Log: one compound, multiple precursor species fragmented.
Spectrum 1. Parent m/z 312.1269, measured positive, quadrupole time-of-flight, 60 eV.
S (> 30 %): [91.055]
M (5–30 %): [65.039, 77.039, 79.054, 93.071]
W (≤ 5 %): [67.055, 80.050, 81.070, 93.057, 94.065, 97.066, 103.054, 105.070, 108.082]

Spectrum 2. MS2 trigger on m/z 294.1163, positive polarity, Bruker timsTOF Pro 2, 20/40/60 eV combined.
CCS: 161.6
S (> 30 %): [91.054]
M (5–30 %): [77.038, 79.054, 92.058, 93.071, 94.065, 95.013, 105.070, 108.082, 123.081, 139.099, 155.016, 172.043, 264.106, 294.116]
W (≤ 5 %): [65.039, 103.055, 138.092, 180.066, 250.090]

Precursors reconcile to 311.1196 from 312.1269 as [M+H]+; 311.1196 from 294.1163 as [M+H-H2O]+.
Q: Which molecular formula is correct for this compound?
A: C15H21NO4S
Q: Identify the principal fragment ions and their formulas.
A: from the [M+H-H2O]+ precursor, 155.016 C7H7O2S+, 139.099 C8H13NO+, 123.081 C8H11O+, 105.070 C8H9+, 91.054 C7H7+
Q: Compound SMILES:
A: Cc1cccc(S(=O)(=O)NC2CC(O)C23CCOCC3)c1
